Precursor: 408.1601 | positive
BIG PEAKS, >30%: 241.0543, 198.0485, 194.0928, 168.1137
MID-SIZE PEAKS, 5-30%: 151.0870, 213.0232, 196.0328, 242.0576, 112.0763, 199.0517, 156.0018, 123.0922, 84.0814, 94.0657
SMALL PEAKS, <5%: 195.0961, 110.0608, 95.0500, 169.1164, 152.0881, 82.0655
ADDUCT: [M+H]+
NEUTRAL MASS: 407.1524
CANDIDATE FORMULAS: C19H23ClFN5O2 (+1.0 ppm), C11H27ClFN7O4S (+2.6 ppm), C21H23F2NO5 (-3.9 ppm), C17H27FNO7P (+4.7 ppm); 135 CHNOPSFCl formulas within 10 ppm
FORMULA: C19H23ClFN5O2
DIAGNOSTIC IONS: 84.0814 = tetrahydropyridinium (piperidine type)
RDBE: 10
SMILES: C1CN(C(=O)NC2CCN(c3ccc(Cl)c(F)c3)C2)CCC1c1nc(C)no1
NAME: N-[1-(4-chloro-3-fluorophenyl)pyrrolidin-3-yl]-4-(3-methyl-1,2,4-oxadiazol-5-yl)piperidine-1-carboxamide
INSTRUMENT: Bruker timsTOF Pro 2
COLLISION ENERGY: 40 eV
CCS: 200.5
